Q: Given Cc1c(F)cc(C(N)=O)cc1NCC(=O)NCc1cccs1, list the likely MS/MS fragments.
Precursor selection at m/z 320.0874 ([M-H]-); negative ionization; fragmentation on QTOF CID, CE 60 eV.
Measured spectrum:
(82.996 : 100);(109.046 : 34);(124.056 : 6);(129.046 : 5);(134.042 : 9);(149.051 : 24);(163.068 : 4);(177.045 : 14)
